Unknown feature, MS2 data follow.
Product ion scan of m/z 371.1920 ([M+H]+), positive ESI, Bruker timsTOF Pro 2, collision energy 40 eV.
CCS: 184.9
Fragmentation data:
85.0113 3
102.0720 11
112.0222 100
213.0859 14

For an [M+H]+ ion, the uncharged species has mass 371.1920 - 1.0073 = 370.1847 Da.
Of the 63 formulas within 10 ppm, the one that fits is C17H27FN4O2S (+2.3 ppm, RDBE 6).
Here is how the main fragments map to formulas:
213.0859 C10H14FN2S+, loss of C7H14N2O2
102.0720 C5H9FN+, loss of C12H19N3O2S
Correct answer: Cc1ncsc1CN1CC(F)CC1CN(C)CC(=O)N1CCOCC1 with formula C17H27FN4O2S
